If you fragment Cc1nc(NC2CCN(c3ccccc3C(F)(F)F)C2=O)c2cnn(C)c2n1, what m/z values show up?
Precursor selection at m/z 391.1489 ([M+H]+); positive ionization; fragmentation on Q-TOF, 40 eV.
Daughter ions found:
Strong [> 30 %]:
190.109 [C9H12N5+] / 154.047
Medium [5–30 %]:
174.054 [C8H7F3N+] / 331.131 [C18H15N6O+] / 391.150 [C18H18F3N6O+] / 303.136 / 147.068 / 202.110 / 208.058 [C11H8F2NO+]
Weak [≤ 5 %]:
127.036 / 122.072 / 230.104 [C11H12N5O+]
